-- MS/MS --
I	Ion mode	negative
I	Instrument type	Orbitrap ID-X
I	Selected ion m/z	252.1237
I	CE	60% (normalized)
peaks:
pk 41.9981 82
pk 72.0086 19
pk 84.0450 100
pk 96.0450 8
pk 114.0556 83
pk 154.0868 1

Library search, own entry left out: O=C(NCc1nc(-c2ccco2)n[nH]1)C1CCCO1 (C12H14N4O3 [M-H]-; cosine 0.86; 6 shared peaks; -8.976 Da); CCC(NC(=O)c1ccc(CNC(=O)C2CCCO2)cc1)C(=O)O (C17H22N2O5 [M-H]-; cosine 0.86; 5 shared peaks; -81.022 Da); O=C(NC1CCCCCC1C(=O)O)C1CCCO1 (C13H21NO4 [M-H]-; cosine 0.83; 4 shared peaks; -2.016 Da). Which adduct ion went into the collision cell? [M-H]-. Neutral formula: C13H19NO4. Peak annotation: 114.0556 C5H8NO2-, 84.0450 C4H6NO-, 41.9981 CNO-. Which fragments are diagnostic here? 41.9981 = cyanate. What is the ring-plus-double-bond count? 5. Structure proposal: O=C(NC1C2CCC(C2)C1C(=O)O)C1CCCO1.
